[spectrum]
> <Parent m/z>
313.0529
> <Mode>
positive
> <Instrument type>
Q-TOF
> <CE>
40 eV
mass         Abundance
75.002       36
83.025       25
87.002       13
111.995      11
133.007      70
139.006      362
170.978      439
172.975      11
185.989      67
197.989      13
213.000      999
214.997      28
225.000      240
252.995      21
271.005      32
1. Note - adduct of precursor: [M+H]+
2. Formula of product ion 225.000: C8H6ClN4S+
3. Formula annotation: C12H13ClN4O2S
4. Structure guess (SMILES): CC(C)OCC(=O)Nc1nc(-c2ncccc2Cl)ns1
5. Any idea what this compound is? N-[3-(3-chloropyridin-2-yl)-1,2,4-thiadiazol-5-yl]-2-(propan-2-yloxy)acetamide
